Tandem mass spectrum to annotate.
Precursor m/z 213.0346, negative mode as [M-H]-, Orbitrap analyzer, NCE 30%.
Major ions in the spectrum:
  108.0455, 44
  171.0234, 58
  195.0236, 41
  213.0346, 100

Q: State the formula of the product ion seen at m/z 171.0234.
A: C6H7N2O2S-
Q: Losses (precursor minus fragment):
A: H2O (water) to 195.0236, C2H2O (ketene) to 171.0234
Q: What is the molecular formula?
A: C8H10N2O3S
Q: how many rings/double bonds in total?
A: 5
Q: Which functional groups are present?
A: amide, aniline nitrogen, sulfonamide, benzene ring
Q: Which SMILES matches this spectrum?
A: CC(=O)NS(=O)(=O)c1ccc(N)cc1
Q: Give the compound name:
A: sulfacetamide
